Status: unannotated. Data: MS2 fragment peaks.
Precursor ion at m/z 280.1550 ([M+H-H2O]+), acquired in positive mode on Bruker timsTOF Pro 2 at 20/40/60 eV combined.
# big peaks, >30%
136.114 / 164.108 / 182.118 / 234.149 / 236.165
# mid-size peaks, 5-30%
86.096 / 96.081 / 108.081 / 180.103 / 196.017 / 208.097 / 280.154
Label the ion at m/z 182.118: C10H16NO2+
Give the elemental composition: C15H23NO5
What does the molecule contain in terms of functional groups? carboxylic acid, alcohol, carbamate, piperidine
In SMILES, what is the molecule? C1(OC(=O)N2CCCC(O)(C3(C(=O)O)CCC3)C2)CCC1
Which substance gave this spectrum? 1-[1-(cyclobutoxycarbonyl)-3-hydroxypiperidin-3-yl]cyclobutane-1-carboxylic acid
